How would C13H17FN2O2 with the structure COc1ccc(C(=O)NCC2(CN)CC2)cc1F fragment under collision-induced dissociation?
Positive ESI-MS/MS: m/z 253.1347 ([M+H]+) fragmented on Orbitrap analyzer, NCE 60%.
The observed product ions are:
67.054 3 C5H7+
77.038 7 C6H5+
84.080 4 C5H10N+
95.049 19 C6H7O+
97.044 9 C6H6F+
105.044 3
110.016 9 C6H3FO+
113.039 14 C6H6FO+
123.035 11
143.050 21
153.034 100 C8H6FO2+
153.046 16
